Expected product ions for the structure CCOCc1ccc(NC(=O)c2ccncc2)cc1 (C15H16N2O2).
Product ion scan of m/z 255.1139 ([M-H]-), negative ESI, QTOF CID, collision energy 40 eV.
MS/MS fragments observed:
- small peaks (<5%): 208.0638 [C13H8N2O-]; 182.0577; 77.0388 [C6H5-]
- mid-size peaks (5-30%): 210.0796 [C13H10N2O-]; 209.0725 [C13H9N2O-]; 130.0306 [C8H4NO-]; 102.0345 [C7H4N-]
- big peaks (>30%): 103.0430 [C7H5N-]; 78.0350 [C5H4N-]
